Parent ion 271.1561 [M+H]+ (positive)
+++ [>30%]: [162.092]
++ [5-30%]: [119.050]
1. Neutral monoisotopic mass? 270.1481
2. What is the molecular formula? C15H18N4O
3. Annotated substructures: amide; benzene ring
4. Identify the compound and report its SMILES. Cc1ccc(C(=O)NCCn2cnnc2C2CC2)cc1
5. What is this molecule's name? N-[2-(3-cyclopropyl-4H-1,2,4-triazol-4-yl)ethyl]-4-methylbenzamide
6. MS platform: Bruker timsTOF Pro 2
7. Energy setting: 20 eV
8. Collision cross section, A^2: 165.5
